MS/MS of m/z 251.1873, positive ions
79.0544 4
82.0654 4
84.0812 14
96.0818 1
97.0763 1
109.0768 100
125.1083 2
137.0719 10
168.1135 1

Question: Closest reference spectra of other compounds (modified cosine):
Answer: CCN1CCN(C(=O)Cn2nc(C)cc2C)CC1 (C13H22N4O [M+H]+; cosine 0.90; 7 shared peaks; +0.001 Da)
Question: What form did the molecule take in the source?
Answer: [M+H]+
Question: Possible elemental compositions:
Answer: C10H23FN4O2 (-1.9 ppm), C13H22N4O (+2.6 ppm), C11H27N2O2P (-4.0 ppm), C12H27ClN2O (-4.7 ppm); 5 CHNOPSFCl formulas within 10 ppm
Question: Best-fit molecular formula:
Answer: C13H22N4O
Question: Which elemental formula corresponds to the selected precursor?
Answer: C13H23N4O+
Question: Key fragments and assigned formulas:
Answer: 137.0719 C7H9N2O+, 109.0768 C6H9N2+, 84.0812 C5H10N+
Question: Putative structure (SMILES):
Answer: c1(C)cc(C)nn1CC(=O)N1CCCC(NC)C1
Question: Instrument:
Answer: Bruker timsTOF Pro 2
Question: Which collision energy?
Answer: 40 eV
